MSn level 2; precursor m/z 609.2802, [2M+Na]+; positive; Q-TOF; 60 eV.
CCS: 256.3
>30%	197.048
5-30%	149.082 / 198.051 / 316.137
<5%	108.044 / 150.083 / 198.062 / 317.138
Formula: C16H23NO2S
Smiles: Cc1ccc(C)c(CS(=O)CC(=O)NC2CCCC2)c1
Name: N-cyclopentyl-2-[(2,5-dimethylphenyl)methanesulfinyl]acetamide
